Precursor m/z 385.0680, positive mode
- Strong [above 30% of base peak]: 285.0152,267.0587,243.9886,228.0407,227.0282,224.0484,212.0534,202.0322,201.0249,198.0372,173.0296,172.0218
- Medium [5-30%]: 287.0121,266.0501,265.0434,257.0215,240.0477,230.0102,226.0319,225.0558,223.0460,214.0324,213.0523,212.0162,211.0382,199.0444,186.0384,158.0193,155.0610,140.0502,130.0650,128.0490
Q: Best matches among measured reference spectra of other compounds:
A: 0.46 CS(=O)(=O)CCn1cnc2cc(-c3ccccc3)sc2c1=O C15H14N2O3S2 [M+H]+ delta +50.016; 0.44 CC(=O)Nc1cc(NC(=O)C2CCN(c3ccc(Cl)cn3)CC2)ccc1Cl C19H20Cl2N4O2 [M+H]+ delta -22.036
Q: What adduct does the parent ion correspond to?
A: [M+H]+
Q: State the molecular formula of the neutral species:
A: C19H16N2O3S2
Q: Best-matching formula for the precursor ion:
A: C19H17N2O3S2+
Q: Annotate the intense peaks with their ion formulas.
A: 285.0152 C14H9N2OS2+, 267.0587 C15H11N2OS+, 266.0501 C15H10N2OS+, 243.9886 C12H6NOS2+, 227.0282 C12H7N2OS+
Q: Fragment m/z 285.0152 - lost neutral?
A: C5H8O2
Q: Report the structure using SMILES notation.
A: C=CCn1c(SC2CCOC2=O)nc2cc(-c3ccccc3)sc2c1=O
Q: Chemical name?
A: 2-[(2-oxooxolan-3-yl)sulfanyl]-6-phenyl-3-(prop-2-en-1-yl)-3H,4H-thieno[3,2-d]pyrimidin-4-one
Q: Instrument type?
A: Bruker timsTOF Pro 2
Q: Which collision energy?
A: 60 eV
Q: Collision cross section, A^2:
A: 188.3
